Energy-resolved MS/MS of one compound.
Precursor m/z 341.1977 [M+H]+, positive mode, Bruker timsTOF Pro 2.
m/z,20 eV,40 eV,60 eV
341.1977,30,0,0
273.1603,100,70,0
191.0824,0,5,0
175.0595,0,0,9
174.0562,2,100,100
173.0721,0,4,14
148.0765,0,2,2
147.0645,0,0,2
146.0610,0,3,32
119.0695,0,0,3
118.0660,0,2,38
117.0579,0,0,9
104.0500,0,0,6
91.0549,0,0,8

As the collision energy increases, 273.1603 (C16H21N2O2+) gives way to 174.0562 (C10H8NO2+) as the dominant ion.
- Formula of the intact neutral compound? C19H24N4O2
- Structure, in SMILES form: CC(C)(C)C(Cn1ccnc1)NC(=O)c1ccc2c(c1)CCC(=O)N2
- What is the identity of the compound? N-[1-(1H-imidazol-1-yl)-3,3-dimethylbutan-2-yl]-2-oxo-1,2,3,4-tetrahydroquinoline-6-carboxamide
